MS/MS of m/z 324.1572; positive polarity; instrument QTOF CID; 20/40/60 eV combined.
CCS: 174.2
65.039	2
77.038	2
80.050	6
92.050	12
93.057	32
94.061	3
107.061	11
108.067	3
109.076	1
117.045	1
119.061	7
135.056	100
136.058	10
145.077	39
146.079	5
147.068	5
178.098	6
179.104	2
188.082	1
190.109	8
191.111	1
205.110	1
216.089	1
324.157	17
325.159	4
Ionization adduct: [M+H]+
So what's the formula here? C16H17N7O
List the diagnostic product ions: 77.038 = phenyl
What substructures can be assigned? urea; benzene ring; pyridine
Suggested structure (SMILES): CC(NC(=O)NCc1ccncc1)c1nnnn1-c1ccccc1
